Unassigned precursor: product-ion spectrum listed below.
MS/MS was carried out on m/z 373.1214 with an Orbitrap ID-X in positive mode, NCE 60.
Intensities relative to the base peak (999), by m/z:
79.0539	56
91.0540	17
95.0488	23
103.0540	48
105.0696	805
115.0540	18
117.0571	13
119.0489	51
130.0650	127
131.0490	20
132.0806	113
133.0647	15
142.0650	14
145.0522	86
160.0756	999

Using [M+H]+, the arithmetic 373.1214 - 1.0073 gives 372.1141 Da for M.
64 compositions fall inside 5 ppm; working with C19H20N2O4S (-0.7 ppm; RDBE 11).
Identify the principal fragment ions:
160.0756 C10H10NO+, loss of C9H11NO3S
145.0522 C9H7NO+, loss of C10H14NO3S
132.0806 C9H10N+, loss of C10H11NO4S
130.0650 C9H8N+, loss of C10H13NO4S
119.0489 C8H7O+, loss of C11H14N2O3S
105.0696 C8H9+, loss of C11H12N2O4S
103.0540 C8H7+, loss of C11H14N2O4S
79.0539 C6H7+, loss of C13H14N2O4S
Candidate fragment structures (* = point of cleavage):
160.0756 *CN1CCc2ccccc2C1=O
145.0522 *N1CCc2ccccc2C1=O
119.0489 *Cc1ccccc1C(*)=O
105.0696 *Cc1ccccc1C
Answer: C19H20N2O4S, N1(CC(=O)NS(=O)(=O)Cc2ccccc2C)CCc2ccccc2C1=O
